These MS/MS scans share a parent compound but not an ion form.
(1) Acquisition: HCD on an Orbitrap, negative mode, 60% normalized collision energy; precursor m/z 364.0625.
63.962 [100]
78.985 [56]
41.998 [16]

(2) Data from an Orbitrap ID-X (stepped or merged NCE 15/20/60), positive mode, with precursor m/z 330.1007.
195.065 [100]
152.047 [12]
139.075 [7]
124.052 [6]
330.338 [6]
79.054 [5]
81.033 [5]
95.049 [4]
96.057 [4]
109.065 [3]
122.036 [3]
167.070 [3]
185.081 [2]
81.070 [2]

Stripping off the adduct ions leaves 329.0931 from 364.0625 as [M+Cl]-, 329.0934 from 330.1007 as [M+H]+.
Suggest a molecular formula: C14H19NO6S
Main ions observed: from the [M+Cl]- precursor, 78.985 CH3O2S-; 63.962 O2S-; 41.998 CNO-
Write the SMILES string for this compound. COc1cc(C(=O)NC2CCS(=O)(=O)C2)cc(OC)c1OC
